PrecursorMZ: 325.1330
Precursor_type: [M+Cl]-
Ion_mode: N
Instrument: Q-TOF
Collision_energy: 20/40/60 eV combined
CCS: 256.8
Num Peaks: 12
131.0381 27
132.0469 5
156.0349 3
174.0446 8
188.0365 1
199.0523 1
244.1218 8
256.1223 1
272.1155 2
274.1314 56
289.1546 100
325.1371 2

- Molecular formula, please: C16H22N2O3
- Any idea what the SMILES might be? CCCC(C)(CO)NC(=O)c1cc2cc(OC)ccc2[nH]1
